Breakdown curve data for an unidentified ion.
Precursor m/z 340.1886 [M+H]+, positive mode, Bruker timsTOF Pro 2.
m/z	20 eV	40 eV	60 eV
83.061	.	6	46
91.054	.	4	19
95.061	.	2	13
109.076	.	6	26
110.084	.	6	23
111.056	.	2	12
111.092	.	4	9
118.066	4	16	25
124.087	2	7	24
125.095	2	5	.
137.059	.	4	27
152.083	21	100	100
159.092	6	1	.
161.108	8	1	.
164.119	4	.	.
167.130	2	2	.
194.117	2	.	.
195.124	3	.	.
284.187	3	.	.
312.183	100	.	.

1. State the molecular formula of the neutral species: C17H21N7O
2. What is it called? 2-[5-(4-methylphenyl)-2H-1,2,3,4-tetrazol-2-yl]-N-(1,3,5-trimethyl-1H-pyrazol-4-yl)propanamide
3. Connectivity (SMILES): Cc1ccc(-c2nnn(C(C)C(=O)Nc3c(C)nn(C)c3C)n2)cc1
